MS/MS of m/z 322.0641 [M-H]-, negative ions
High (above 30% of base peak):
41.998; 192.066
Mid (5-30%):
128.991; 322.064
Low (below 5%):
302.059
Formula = C16H15ClFNO3
Fragments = 192.066 C10H10NO3-, 128.991 C6H3ClF-, 41.998 CNO-
Smiles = C(=O)(NCC1(O)CCCc2occc21)c1c(F)cccc1Cl
Instrument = Orbitrap ID-X
Collision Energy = 15% (normalized)
